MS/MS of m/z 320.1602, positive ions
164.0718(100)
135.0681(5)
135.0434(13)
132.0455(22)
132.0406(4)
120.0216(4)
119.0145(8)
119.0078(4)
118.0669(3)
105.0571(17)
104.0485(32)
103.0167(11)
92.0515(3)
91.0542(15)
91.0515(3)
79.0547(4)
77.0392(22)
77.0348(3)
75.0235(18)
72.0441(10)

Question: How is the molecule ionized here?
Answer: [M+H]+
Question: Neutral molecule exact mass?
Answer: 319.1532
Question: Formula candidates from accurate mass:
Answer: C16H21N3O4 (-0.9 ppm), C11H24F3N3O2S (-3.8 ppm), C9H18FN9O3 (+3.9 ppm), C17H17N7 (-5.1 ppm), C14H20F3N3O2 (+6.8 ppm); 31 CHNOPSFCl formulas within 10 ppm
Question: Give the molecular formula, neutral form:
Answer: C16H21N3O4
Question: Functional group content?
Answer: ester, amide, methoxy, aniline nitrogen, benzene ring
Question: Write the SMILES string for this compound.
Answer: COC(=O)c1ccc(NCC(=O)N(C)CC(=O)NC2CC2)cc1
Question: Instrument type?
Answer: Bruker timsTOF Pro 2
Question: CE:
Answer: 60 eV
Question: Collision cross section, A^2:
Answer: 180.9
